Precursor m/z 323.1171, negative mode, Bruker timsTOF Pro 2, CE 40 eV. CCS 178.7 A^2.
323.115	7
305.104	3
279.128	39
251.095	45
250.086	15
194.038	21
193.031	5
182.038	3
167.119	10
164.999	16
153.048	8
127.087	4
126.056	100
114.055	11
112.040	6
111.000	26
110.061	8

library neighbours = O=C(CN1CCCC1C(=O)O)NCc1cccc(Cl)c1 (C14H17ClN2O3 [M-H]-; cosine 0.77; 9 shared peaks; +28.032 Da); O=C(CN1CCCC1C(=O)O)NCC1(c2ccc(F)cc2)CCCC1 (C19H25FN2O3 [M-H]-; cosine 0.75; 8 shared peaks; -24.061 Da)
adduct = [M-H]-
neutral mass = 324.1241
formula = C16H21ClN2O3
fragments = 279.128 C15H20ClN2O-, 251.095 C13H16ClN2O-, 194.038 C10H9ClNO-, 126.056 C6H8NO2-, 111.000 C6H4Cl-
smiles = CCC(NC(=O)CN1CCCC1C(=O)O)c1ccc(Cl)cc1
name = 1-({[1-(4-chlorophenyl)propyl]carbamoyl}methyl)pyrrolidine-2-carboxylic acid
